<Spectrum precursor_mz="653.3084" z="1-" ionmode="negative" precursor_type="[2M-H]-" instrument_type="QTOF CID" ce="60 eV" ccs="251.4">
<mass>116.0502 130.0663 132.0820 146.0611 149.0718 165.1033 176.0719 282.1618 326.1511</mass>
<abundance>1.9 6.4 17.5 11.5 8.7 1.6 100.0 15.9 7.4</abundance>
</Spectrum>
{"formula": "C18H21N3O3", "smiles": "Cc1nn(C)c(C)c1CC(=O)N1CC(CC(=O)O)c2ccccc21", "name": "2-{1-[2-(1,3,5-trimethyl-1H-pyrazol-4-yl)acetyl]-2,3-dihydro-1H-indol-3-yl}acetic acid"}
